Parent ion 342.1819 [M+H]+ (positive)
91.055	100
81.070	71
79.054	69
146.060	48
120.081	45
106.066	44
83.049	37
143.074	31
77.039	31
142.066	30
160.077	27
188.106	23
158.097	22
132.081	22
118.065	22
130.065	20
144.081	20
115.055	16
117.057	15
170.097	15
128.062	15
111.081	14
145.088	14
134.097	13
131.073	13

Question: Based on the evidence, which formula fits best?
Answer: C19H23N3O3
Question: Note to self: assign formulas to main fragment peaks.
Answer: 143.074 C10H9N+; 142.066 C10H8N+; 106.066 C7H8N+; 91.055 C7H7+; 83.049 C5H7O+; 81.070 C6H9+; 79.054 C6H7+; 77.039 C6H5+
Question: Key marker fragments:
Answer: 91.055 = benzyl/tropylium, 77.039 = phenyl
Question: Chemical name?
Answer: 1-(2-methoxyethyl)-N-{3-[(2-oxo-1,2-dihydropyrimidin-1-yl)methyl]phenyl}cyclobutane-1-carboxamide
Question: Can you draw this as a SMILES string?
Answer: c1(NC(=O)C2(CCOC)CCC2)cccc(Cn2cccnc2=O)c1
Question: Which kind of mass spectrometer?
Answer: Bruker timsTOF Pro 2
Question: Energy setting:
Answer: 60 eV
Question: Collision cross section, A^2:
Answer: 184.8
